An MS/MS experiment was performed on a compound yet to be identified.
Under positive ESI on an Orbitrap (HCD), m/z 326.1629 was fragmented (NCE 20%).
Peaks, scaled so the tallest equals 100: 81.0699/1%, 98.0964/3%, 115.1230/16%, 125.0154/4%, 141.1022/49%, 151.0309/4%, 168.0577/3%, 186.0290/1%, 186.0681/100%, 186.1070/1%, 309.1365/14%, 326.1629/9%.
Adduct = [M+H]+
Formula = C16H24ClN3O2
Smiles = NC1CCCC1CNC(=O)NCC(CO)c1ccc(Cl)cc1
